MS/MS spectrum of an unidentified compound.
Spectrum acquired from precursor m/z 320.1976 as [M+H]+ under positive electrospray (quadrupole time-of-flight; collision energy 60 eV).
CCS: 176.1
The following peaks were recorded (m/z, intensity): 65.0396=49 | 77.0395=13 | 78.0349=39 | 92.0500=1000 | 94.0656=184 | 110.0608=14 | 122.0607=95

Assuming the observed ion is [M+H]+, M is 320.1976 - 1.0073 = 319.1903 Da.
Searched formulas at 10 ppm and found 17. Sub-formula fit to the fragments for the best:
C10H25N9OS +0.1 ppm, 100%
C17H25N3O3 +2.3 ppm, 100%
C11H26N7O2P +5.5 ppm, 100%
C10H22FN9O2 +7.1 ppm, 100%
C12H23F2N7O -9.1 ppm, 100%
Rather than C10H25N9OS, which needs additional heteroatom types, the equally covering C17H25N3O3 is selected (+2.3 ppm, RDBE 7).
Proposed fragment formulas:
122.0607 C7H8NO+, loss of C10H18N2O2
94.0656 C6H8N+, loss of C11H18N2O3
92.0500 C6H6N+, loss of C11H20N2O3
78.0349 C5H4N+, loss of C12H22N2O3
65.0396 C5H5+, loss of C12H21N3O3
Structural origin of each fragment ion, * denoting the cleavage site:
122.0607 *Cc1cccnc1OC
92.0500 *Cc1cccnc1*
78.0349 *c1cccnc1*
Everything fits COc1ncccc1CN1CCC(C2OCCC2C(N)=O)CC1, a C17H25N3O3 molecule.
